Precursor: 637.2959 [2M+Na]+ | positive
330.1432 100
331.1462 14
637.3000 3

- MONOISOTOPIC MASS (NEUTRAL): 307.1532
- Candidate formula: C15H21N3O4
- Instrument: Bruker timsTOF Pro 2
- CE: 20 eV
- Collision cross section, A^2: 263.7
